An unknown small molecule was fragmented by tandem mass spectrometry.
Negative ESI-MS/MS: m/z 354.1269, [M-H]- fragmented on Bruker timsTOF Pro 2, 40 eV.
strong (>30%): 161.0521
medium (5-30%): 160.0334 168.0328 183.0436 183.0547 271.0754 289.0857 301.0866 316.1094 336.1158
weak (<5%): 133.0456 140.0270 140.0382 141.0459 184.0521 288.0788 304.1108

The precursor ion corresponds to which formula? C19H17FN3O3-. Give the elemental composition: C19H18FN3O3. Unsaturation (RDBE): 12. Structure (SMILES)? COc1cccc(C(CO)NC(=O)c2c[nH]nc2-c2ccccc2F)c1.
